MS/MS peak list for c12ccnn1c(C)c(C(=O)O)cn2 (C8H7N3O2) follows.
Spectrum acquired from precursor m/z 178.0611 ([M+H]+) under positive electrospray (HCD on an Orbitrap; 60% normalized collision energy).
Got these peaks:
- 54.034; 16
- 66.033; 28
- 67.029; 19
- 78.033; 53
- 86.003; 100
- 94.028; 18
- 94.040; 54
- 105.044; 71
- 132.055; 35 (C7H6N3+)
